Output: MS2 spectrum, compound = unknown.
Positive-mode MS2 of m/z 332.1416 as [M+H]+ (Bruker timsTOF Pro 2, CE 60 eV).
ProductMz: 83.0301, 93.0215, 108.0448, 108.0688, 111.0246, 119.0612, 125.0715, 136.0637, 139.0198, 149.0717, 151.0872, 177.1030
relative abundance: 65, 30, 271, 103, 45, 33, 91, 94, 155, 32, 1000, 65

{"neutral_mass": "331.1332", "precursor_ion": "C17H19FN3O3+", "fragments": "139.0198 C7H4FO2+; 108.0448 C6H6NO+; 83.0301 C5H4F+", "formula": "C17H18FN3O3", "rdbe": "10", "groups": "amide; phenol; methoxy; benzene ring; pyridine; piperazine; aryl fluoride", "name": "5-fluoro-2-[4-(4-methoxypyridin-2-yl)piperazine-1-carbonyl]phenol", "smiles": "COc1ccnc(N2CCN(C(=O)c3ccc(F)cc3O)CC2)c1"}
